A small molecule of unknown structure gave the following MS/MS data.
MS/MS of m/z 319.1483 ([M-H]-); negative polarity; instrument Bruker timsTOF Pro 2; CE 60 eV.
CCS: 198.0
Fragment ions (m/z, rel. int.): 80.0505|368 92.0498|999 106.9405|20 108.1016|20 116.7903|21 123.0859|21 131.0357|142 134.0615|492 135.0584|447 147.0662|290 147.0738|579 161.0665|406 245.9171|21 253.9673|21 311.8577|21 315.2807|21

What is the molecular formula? C17H24N2O2S. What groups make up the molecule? amide, thioether, benzene ring. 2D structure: CCC(=O)Nc1cccc(C(=O)N2CCSC(C(C)C)C2)c1. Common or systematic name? N-{3-[2-(propan-2-yl)thiomorpholine-4-carbonyl]phenyl}propanamide.
